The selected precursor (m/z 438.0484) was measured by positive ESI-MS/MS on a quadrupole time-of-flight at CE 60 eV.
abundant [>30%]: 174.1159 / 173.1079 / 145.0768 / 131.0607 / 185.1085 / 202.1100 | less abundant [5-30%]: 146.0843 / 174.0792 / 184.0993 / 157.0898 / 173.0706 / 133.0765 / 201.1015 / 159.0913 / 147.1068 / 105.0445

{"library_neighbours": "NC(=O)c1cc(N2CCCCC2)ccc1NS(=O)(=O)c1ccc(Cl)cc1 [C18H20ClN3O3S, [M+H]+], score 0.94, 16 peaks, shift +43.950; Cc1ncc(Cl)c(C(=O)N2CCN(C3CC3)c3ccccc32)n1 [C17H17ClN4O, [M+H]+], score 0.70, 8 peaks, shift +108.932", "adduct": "[M+H]+", "neutral_mass": "437.0409", "formula": "C18H20BrN3O3S", "smiles": "NC(=O)c1cc(N2CCCCC2)ccc1NS(=O)(=O)c1cccc(Br)c1", "name": "2-(3-bromobenzenesulfonamido)-5-(piperidin-1-yl)benzamide"}
